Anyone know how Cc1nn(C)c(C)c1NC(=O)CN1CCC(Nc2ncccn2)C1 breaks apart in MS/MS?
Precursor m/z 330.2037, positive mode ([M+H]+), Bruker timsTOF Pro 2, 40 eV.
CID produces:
strong (>30%): 82.0655 [C5H8N+]
medium (5-30%): 96.0563 [C4H6N3+] 134.0720 [C7H8N3+] 138.1033 [C7H12N3+] 148.0880 [C8H10N3+] 152.0823 [C7H10N3O+] 177.1143 [C9H13N4+]
weak (<5%): 120.0565 [C6H6N3+]
Collision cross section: 180.9
